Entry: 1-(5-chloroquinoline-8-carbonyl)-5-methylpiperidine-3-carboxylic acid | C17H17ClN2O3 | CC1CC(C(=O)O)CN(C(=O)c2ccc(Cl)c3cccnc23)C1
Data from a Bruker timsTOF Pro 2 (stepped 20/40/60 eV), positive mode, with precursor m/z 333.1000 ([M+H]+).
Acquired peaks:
126.0346 7 [C9H4N+]; 127.0422 7 [C9H5N+]; 162.0116 35 [C9H5ClN+]; 190.0066 100 [C10H5ClNO+]; 208.0167 6; 333.1002 39 [C17H18ClN2O3+]
